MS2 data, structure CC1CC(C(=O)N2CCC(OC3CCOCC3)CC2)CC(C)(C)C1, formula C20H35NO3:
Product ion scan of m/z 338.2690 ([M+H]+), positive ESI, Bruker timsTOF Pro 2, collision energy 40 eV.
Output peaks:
84.0810 100 C5H10N+
69.0701 79 C5H9+
125.1331 72 C9H17+
83.0858 55 C6H11+
186.1491 27 C10H20NO2+
236.2021 15 C15H26NO+
254.2119 9 C15H28NO2+
CCS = 192.9
